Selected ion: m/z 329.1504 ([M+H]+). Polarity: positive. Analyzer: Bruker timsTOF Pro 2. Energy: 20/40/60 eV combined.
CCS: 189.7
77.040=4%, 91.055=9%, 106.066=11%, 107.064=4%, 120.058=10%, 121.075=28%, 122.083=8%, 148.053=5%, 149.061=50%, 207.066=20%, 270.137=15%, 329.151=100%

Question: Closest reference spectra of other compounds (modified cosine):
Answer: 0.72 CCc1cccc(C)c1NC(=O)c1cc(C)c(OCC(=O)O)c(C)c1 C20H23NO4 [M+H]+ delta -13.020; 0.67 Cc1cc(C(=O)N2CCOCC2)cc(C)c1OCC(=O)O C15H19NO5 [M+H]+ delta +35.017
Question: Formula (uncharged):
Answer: C18H20N2O4
Question: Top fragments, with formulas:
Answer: 270.137 C16H18N2O2+; 207.066 C11H11O4+; 149.061 C9H9O2+; 148.053 C9H8O2+; 120.058 C8H8O+; 106.066 C7H8N+; 91.055 C7H7+; 77.040 C6H5+
Question: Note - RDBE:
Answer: 10
Question: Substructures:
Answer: carboxylic acid, amide, benzene ring, pyridine
Question: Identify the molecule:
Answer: 2-(2,6-dimethyl-4-{[1-(pyridin-3-yl)ethyl]carbamoyl}phenoxy)acetic acid
Question: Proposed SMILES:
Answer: Cc1cc(C(=O)NC(C)c2cccnc2)cc(C)c1OCC(=O)O
